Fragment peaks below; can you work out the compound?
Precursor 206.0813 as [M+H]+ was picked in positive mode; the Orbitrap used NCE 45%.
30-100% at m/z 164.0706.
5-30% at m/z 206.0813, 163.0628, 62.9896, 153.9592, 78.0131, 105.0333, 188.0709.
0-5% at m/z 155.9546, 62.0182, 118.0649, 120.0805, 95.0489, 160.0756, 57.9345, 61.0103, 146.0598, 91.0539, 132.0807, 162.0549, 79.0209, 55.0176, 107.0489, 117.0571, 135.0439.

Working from [M+H]+: M = 206.0813 - 1.0073 = 205.0740 Da.
4 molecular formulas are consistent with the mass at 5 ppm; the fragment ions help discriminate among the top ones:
C11H11NO3 +0.6 ppm, 77%
C9H13F2NS +1.7 ppm, 6%
C6H12ClN5O +4.8 ppm, 61%
Note: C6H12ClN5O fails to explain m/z 118.0649, but C11H11NO3 accounts for it as C8H8N+.
On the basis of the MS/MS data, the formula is C11H11NO3 (+0.6 ppm; 7 rings and double bonds).
My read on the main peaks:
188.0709 C11H10NO2+, loss of water (H2O)
164.0706 C9H10NO2+, loss of C2H2O
163.0628 C9H9NO2+, loss of C2H3O
120.0805 C8H10N+, loss of C3H2O3
118.0649 C8H8N+, loss of C3H4O3
105.0333 C7H5O+, loss of C4H7NO2; benzoyl
95.0489 C6H7O+, loss of C5H5NO2
Likely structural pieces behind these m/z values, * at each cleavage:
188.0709 *C(=O)c1ccc2c(c1)N(C)C(=O)CC2
164.0706 *Cc1ccc(C(=O)O)cc1N(*)C
163.0628 *Cc1ccc(C(=O)O)cc1N(*)C
All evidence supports C11H11NO3 with the connectivity CN1C(=O)CCc2ccc(C(=O)O)cc21.
